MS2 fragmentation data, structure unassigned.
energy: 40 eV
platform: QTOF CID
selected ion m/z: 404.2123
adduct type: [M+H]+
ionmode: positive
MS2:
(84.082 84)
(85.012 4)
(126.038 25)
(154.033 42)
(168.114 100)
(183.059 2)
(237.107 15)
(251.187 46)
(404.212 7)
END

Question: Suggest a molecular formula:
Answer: C20H29N5O2S
Question: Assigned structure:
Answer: Cc1nc(CC(=O)N2CCCC(n3ncc(N(C)C(C)C)cc3=O)C2)c(C)s1
